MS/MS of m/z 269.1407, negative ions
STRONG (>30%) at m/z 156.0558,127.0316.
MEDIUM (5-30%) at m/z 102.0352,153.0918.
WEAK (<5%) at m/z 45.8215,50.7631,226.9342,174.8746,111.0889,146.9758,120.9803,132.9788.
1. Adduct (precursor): [M-H]-
2. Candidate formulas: C15H18N4O (-0.3 ppm), C15H26S2 (+1.4 ppm), C12H19FN4O2 (-4.5 ppm), C13H23N2O2P (-6.4 ppm), C14H23ClN2O (-7.1 ppm); 16 CHNOPSFCl formulas within 10 ppm
3. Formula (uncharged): C15H18N4O
4. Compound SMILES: CC(C)CCc1nnc(NCc2ccc(C#N)cc2)o1
5. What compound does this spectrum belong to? 4-({[5-(3-methylbutyl)-1,3,4-oxadiazol-2-yl]amino}methyl)benzonitrile
6. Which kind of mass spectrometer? Bruker timsTOF Pro 2
7. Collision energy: 40 eV
8. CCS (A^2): 173.9
